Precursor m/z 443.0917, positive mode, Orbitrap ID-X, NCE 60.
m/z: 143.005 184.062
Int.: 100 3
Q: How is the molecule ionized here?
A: [M+H]+
Q: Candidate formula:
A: C21H16ClFN4O4
Q: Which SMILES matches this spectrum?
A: COC(=O)c1cccc(-n2ccn3c(=O)n(Cc4c(F)cccc4Cl)nc3c2=O)c1C
